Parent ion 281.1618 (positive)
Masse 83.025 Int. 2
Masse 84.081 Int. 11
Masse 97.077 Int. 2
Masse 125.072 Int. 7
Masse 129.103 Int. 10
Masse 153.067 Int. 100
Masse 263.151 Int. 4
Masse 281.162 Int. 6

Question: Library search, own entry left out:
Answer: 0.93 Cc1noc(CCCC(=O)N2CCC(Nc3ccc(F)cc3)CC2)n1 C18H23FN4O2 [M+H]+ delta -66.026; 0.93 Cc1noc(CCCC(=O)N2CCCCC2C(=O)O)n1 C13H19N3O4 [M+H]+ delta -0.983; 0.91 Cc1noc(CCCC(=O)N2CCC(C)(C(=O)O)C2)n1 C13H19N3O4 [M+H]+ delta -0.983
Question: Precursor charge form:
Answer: [M+H]+
Question: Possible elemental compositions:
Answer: C13H20N4O3 (+3.5 ppm), C13H20F4N2 (-6.2 ppm), C8H21ClN8O (+6.6 ppm); 13 CHNOPSFCl formulas within 10 ppm
Question: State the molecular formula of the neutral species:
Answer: C13H20N4O3
Question: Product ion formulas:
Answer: 263.151 C13H19N4O2+, 153.067 C7H9N2O2+, 129.103 C6H13N2O+, 125.072 C6H9N2O+, 84.081 C5H10N+
Question: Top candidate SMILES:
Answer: Cc1noc(CCCC(=O)NC2CCCCNC2=O)n1
Question: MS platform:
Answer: Bruker timsTOF Pro 2
Question: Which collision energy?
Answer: 20/40/60 eV combined
